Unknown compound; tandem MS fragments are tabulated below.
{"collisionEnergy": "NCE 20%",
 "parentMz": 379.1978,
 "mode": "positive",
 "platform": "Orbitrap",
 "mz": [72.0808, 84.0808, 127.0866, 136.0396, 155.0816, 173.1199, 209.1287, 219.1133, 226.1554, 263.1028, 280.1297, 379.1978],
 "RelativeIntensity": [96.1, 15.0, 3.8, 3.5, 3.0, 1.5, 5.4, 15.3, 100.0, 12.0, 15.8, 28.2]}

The [M+H]+ assignment implies a neutral mass of 379.1978 - 1.0073 = 378.1905 Da.
Entry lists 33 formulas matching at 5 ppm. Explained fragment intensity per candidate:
C18H26N4O5 +0.5 ppm, 100%
C16H28F2N4O2S +1.1 ppm, 94%
C11H26N10O3S -1.3 ppm, 99%
C12H27N8O4P +3.3 ppm, 94%
C11H23FN10O4 +4.6 ppm, 100%
Result: C18H26N4O5 (+0.5 ppm, RDBE 8). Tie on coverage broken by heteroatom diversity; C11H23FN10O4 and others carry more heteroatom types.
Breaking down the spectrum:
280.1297 C13H18N3O4+, loss of C5H9NO
263.1028 C13H15N2O4+, loss of C5H12N2O
226.1554 C11H20N3O2+, loss of C7H7NO3
219.1133 C12H15N2O2+, loss of C6H12N2O3
209.1287 C11H17N2O2+, loss of C7H10N2O3
84.0808 C5H10N+, loss of C13H17N3O5
72.0808 C4H10N+, loss of C14H17N3O5
Final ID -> N1(C(=O)C(N)CCCCNC(=O)OCc2ccc([N+](=O)[O-])cc2)CCCC1 | C18H26N4O5
Chemical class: Carboxylic acids and derivatives / Amino acids, peptides, and analogues
